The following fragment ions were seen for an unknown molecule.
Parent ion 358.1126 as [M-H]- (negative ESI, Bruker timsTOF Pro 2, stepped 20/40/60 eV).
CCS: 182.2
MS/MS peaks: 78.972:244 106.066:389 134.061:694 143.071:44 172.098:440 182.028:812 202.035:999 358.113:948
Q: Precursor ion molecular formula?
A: C16H21FNO5S-
Q: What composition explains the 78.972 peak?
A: HNO2S-
Q: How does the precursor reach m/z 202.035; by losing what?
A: C8H12O3
Q: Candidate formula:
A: C16H22FNO5S
Q: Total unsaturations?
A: 6
Q: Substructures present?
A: carboxylic acid, sulfonamide, benzene ring, aryl fluoride
Q: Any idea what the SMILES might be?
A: c1(CS(=O)(=O)NCC(C(=O)O)C2CCOCC2)ccc(C)cc1F
